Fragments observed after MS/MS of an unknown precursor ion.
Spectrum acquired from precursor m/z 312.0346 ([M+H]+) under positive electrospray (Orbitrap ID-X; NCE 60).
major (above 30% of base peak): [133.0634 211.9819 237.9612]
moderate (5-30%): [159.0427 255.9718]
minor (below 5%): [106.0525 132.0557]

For [M+H]+ the neutral molecule weighs 312.0346 - 1.0073 = 311.0273.
The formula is C12H14BrN3O2 (+1.2 ppm, RDBE 7).
Here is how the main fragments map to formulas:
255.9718 C8H7BrN3O2+, loss of butene (C4H8)
237.9612 C8H5BrN3O+, loss of C4H10O
211.9819 C7H7BrN3+, loss of C5H8O2 (Boc group as isobutene + CO2)
159.0427 C8H5N3O+, loss of C4H10BrO
133.0634 C7H7N3+, loss of C5H8BrO2
With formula C12H14BrN3O2, the structure that explains the spectrum is CC(C)(C)OC(=O)Nc1ccc2ncc(Br)n2c1.
A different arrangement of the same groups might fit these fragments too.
